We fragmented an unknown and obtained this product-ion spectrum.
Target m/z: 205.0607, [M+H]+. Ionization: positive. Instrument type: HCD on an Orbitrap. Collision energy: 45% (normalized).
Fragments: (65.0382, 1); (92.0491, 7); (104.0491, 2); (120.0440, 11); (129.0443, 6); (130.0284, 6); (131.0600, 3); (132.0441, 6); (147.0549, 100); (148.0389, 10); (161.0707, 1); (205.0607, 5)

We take [M+H]+, so the intact neutral weighs 205.0607 - 1.0073 = 204.0534 Da.
Filtering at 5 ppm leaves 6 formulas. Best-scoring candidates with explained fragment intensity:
C10H8N2O3 -0.3 ppm, 100%
C8H10F2N2S +0.7 ppm, 7%
C5H9ClN6O +3.9 ppm, 1%
The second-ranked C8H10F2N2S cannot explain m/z 147.0549, whereas C10H8N2O3 assigns it as C8H7N2O+.
The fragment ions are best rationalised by C10H8N2O3 (delta -0.3 ppm, RDBE 8).
Reading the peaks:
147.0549 C8H7N2O+, loss of C2H2O2
130.0284 C8H4NO+, loss of C2H5NO2
129.0443 C8H5N2+, loss of C2H4O3
The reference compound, O=C(O)Cn1cnc2ccccc2c1=O, has the formula C10H8N2O3.
